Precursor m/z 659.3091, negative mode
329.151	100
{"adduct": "[2M-H]-", "formula": "C18H22N2O4", "instrument": "Bruker timsTOF Pro 2", "collision_energy": "20 eV", "ccs": "239.5"}
